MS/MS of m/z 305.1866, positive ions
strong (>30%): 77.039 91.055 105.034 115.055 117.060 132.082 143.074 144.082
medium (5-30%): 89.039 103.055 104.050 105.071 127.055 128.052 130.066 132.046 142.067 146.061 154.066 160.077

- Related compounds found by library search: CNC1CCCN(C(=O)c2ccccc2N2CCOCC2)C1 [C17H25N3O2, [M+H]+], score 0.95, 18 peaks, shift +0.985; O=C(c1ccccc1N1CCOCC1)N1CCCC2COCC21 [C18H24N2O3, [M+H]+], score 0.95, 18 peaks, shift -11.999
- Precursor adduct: [M+H]+
- Monoisotopic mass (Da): 304.1787
- Which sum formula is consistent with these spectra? C17H24N2O3
- Elemental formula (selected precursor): C17H25N2O3+
- Assign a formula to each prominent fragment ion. 160.077 C10H10NO+; 146.061 C9H8NO+; 144.082 C10H10N+; 143.074 C10H9N+; 132.082 C9H10N+; 115.055 C9H7+; 105.034 C7H5O+; 77.039 C6H5+
- Which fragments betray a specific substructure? 105.034 = benzoyl, 77.039 = phenyl
- Molecular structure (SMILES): O=C(NCCC1CCCO1)c1ccccc1N1CCOCC1
- Compound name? 2-(morpholin-4-yl)-N-[2-(oxolan-2-yl)ethyl]benzamide
- Instrument: Bruker timsTOF Pro 2
- Energy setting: 60 eV
- Collision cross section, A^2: 173.3
